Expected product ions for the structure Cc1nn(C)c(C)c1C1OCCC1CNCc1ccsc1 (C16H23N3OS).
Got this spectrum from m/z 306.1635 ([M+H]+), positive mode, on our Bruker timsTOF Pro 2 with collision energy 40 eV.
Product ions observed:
|| m/z || intensità || assegnazione ||
|| 97.0113 || 1000 || C5H5S+ ||
|| 111.0925 || 167 || C6H11N2+ ||
|| 123.0922 || 34 || C7H11N2+ ||
|| 126.0362 || 23 || C6H8NS+ ||
|| 137.1079 || 33 || C8H13N2+ ||
|| 150.1156 || 23 || C9H14N2+ ||
|| 151.1230 || 158 || C9H15N2+ ||
|| 181.1341 || 279 || C10H17N2O+ ||
Collision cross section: 166.9
